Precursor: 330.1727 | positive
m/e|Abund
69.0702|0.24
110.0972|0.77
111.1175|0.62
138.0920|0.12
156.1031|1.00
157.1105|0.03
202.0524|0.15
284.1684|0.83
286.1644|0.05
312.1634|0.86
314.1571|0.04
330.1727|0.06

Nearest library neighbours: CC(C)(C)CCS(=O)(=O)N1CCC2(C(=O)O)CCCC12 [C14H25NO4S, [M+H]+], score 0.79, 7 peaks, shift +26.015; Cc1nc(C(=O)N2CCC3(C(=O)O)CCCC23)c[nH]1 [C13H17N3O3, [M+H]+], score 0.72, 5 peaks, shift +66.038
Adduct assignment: [M+H]+
MONOISOTOPIC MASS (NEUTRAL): 329.1661
Candidate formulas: C16H27NO4S (-2.0 ppm), C15H25FN3O2P (-4.3 ppm), C11H25ClFN5O3 (+7.4 ppm), C9H21F2N7O4 (+9.5 ppm); 35 CHNOPSFCl formulas within 10 ppm
Empirical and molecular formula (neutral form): C16H27NO4S
What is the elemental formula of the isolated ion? C16H28NO4S+
Q: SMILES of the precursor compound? C12(C(=O)O)CCCC1N(S(=O)(=O)CC1(C)CCCCC1)CC2
MS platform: Bruker timsTOF Pro 2
CE: 20 eV
Collision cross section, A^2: 174.2
